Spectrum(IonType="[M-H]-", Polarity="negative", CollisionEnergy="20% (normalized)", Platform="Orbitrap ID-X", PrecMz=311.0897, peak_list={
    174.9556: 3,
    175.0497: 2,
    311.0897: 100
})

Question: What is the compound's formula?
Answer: C14H12N6O3
Question: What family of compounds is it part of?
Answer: Organoheterocyclic compounds > Pteridines and derivatives
Question: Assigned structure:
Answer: Nc1nc(=O)c2nc(CNc3ccc(C(=O)O)cc3)cnc2[nH]1
